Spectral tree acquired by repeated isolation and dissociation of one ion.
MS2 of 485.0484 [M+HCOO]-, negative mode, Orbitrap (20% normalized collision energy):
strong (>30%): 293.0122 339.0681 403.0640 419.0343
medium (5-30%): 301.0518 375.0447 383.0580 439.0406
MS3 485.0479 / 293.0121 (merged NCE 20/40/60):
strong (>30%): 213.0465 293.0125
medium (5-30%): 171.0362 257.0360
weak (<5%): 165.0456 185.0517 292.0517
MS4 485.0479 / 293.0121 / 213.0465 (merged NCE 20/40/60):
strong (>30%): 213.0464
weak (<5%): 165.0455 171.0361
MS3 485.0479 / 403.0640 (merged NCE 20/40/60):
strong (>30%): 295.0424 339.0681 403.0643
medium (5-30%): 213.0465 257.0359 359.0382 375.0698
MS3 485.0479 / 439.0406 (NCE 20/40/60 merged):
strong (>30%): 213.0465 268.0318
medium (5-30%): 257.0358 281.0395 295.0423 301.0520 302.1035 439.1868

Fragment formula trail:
C19H13ClF3N4O6-, minus CH3ClO2 gives C18H10F3N4O4-
C19H13ClF3N4O6-, minus CH2O2 gives C18H11ClF3N4O4-
Chemical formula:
C18H12ClF3N4O4
Class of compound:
Organoheterocyclic compounds > Quinolines and derivatives > Quinoline carboxylic acids
What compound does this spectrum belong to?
Delafloxacin
Translate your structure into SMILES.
Nc1nc(-n2cc(C(=O)O)c(=O)c3cc(F)c(N4CC(O)C4)c(Cl)c32)c(F)cc1F
